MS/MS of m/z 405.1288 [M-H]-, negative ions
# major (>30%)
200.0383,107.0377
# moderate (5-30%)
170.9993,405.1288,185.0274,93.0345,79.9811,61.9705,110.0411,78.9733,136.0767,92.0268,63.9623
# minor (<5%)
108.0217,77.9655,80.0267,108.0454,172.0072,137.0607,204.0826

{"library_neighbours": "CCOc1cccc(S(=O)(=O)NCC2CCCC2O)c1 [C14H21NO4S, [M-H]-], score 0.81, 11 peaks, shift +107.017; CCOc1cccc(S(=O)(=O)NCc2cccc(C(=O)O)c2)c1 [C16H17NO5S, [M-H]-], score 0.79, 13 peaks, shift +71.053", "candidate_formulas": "C16H28ClN4O2PS (+0.4 ppm), C20H23FN2O4S (-0.4 ppm), C15H24ClFN6O2S (+1.7 ppm), C19H21F2N4O2P (-2.3 ppm); 93 CHNOPSFCl formulas within 5 ppm", "formula": "C20H23FN2O4S", "rdbe": "10", "smiles": "S(=O)(=O)(c1cccc(OCC)c1)N1CCC(C(=O)Nc2ccc(F)cc2)CC1", "instrument": "Orbitrap ID-X, MSn scans merged into one pseudo-MS2", "collision_energy": "stepped or merged NCE 20/30/40/60"}
